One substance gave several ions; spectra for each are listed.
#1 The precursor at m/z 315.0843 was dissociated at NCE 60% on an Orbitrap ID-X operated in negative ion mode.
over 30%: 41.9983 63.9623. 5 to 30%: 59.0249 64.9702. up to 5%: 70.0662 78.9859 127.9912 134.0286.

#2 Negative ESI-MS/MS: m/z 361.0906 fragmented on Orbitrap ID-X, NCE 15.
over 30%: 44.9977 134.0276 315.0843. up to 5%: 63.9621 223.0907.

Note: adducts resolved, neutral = 316.0916 from 315.0843 as [M-H]-, 316.0924 from 361.0906 as [M+HCOO]-.
formula: C13H20N2O3S2
fragments: from the [M+HCOO]- precursor, 315.0843 C13H19N2O3S2-; 134.0276 C4H8NO2S-
smiles: Cc1ccc(CC(C)NC(=O)N2CCS(=O)(=O)CC2)s1
name: N-[1-(5-methylthiophen-2-yl)propan-2-yl]-1,1-dioxo-1lambda6-thiomorpholine-4-carboxamide
